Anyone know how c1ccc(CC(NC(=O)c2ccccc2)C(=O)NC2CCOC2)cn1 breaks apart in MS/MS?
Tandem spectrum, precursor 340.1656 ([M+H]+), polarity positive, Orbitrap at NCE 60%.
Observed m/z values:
[
1) 77.0388	8% C6H5+
2) 93.0575	2% C6H7N+
3) 95.0494	24%
4) 104.0498	3% C7H6N+
5) 105.0338	100% C7H5O+
6) 106.0653	2% C7H8N+
7) 132.0449	10% C8H6NO+
]
